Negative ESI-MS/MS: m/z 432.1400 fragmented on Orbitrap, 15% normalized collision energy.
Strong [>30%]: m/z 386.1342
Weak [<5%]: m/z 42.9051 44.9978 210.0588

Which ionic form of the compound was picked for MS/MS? [M+HCOO]-
Formula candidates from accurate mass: C20H22FN3O2S (+0.3 ppm), C13H22N7O5P (-0.5 ppm), C14H22ClN7O4 (-1.0 ppm), C17H20F3N3O4 (+3.1 ppm), C12H21N9O4S (-5.0 ppm); 55 CHNOPSFCl formulas within 5 ppm
Deduce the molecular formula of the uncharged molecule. C20H22FN3O2S
Formula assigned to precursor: C21H23FN3O4S-
Deduced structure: Cn1nc(-c2ccc(F)cc2)cc1C(=O)NCCC(CCO)c1cccs1
